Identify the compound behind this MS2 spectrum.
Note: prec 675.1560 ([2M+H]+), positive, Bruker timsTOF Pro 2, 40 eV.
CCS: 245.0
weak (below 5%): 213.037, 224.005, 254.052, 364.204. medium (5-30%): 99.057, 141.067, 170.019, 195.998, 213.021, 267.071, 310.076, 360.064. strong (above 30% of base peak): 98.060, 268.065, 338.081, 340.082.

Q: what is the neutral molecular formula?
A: C14H13ClFN5O2
Q: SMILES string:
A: C1(NC(=O)c2cn(-c3cccc(Cl)c3F)nn2)CC(=O)N(C)C1
Q: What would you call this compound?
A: 1-(3-chloro-2-fluorophenyl)-N-(1-methyl-5-oxopyrrolidin-3-yl)-1H-1,2,3-triazole-4-carboxamide
